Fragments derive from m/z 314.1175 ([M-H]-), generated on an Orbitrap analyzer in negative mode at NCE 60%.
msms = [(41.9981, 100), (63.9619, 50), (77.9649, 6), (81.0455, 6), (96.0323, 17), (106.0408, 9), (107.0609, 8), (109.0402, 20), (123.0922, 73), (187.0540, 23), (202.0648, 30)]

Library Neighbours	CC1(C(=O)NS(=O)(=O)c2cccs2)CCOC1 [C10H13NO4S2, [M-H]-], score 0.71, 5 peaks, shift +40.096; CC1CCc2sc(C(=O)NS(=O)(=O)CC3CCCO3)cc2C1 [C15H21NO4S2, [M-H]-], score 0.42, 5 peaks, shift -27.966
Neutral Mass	315.1253
Candidate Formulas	C16H18ClN5 (-0.9 ppm), C13H21N3O4S (-1.6 ppm), C13H24ClF2NOS (+4.0 ppm), C19H16F3N (+4.1 ppm); 22 CHNOPSFCl formulas within 5 ppm
Formula	C13H21N3O4S
Name	rac-(2R,3S)-3-methyl-N-{[1-methyl-2-(propan-2-yl)-1H-imidazol-4-yl]sulfonyl}oxolane-2-carboxamide
Smiles	CC(C)c1nc(S(=O)(=O)NC(=O)C2OCCC2C)cn1C
